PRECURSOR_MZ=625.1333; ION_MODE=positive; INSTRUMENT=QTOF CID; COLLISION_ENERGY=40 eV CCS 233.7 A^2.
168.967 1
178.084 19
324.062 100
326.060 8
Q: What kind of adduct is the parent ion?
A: [2M+Na]+
Q: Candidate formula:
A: C13H16ClNO5
Q: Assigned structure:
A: O=C(O)CCN(CC1CCCO1)C(=O)c1ccc(Cl)o1
